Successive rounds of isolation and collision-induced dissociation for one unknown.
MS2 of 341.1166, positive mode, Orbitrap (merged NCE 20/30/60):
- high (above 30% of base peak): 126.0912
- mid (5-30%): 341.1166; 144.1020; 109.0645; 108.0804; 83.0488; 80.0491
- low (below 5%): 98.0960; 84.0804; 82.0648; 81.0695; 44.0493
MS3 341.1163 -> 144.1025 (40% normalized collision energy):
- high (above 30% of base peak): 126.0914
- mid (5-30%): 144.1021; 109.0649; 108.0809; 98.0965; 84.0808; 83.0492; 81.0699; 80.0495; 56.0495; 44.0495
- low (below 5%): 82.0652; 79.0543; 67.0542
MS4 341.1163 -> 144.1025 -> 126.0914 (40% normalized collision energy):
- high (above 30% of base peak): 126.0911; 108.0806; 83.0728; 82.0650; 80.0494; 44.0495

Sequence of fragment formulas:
C15H21N2O5S+ -(C8H7NO3S)-> C7H14NO2+ -(H2O)-> C7H12NO+
Adduct: [M+H]+
Formula: C15H20N2O5S
Smiles: CS(=O)(=O)c1ccc(NC(=O)N2CCCC(CC(=O)O)C2)cc1
